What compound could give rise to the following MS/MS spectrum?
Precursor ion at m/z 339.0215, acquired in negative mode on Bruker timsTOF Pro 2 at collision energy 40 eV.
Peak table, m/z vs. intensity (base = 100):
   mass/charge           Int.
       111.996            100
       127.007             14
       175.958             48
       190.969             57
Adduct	[M-H]-
Formula	C14H13ClN2O4S
Rdbe	9
Groups	carboxylic acid; sulfonamide; benzene ring; pyridine; aryl chloride
Smiles	O=C(O)C(Cc1ccccc1)NS(=O)(=O)c1cncc(Cl)c1
